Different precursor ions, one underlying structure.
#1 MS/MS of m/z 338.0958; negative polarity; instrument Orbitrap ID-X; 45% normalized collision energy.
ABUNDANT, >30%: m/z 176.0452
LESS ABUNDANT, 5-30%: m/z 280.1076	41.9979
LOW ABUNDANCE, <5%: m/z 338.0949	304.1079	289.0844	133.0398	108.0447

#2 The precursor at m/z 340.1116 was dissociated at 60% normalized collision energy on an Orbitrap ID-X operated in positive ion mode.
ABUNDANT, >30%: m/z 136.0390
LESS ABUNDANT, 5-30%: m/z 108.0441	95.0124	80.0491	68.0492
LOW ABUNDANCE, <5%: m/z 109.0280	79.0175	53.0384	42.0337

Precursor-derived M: 339.1031 from 338.0958 as [M-H]-; 339.1043 from 340.1116 as [M+H]+.
formula: C18H17N3O2S
fragments: from the [M-H]- precursor, 133.0398 C7H5N2O-; 41.9979 CNO-
smiles: Cc1ccc(-c2nc(NC(=O)c3ccc(=O)n(C)c3)sc2C)cc1
